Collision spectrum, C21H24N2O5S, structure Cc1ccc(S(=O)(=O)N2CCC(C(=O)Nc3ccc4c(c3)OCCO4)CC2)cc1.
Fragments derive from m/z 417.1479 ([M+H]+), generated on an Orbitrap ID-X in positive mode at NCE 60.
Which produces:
Tall [>30%]	109.0647 [C7H9O+],119.0603,155.0160 [C7H7O2S+]
Medium [5-30%]	82.0650 [C5H8N+],91.0542 [C7H7+],98.0599 [C5H8NO+],152.0705 [C8H10NO2+],184.0427 [C8H10NO2S+]
